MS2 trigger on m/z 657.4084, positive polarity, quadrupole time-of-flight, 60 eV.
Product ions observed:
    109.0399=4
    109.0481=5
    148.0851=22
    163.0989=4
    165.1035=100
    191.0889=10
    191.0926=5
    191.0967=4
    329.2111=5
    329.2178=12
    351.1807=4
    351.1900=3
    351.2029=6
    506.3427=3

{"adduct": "[2M+H]+", "formula": "C17H24N6O", "smiles": "Cc1c(C(=O)N2CCCC2c2ccc(N)nn2)cnn1CC(C)C"}
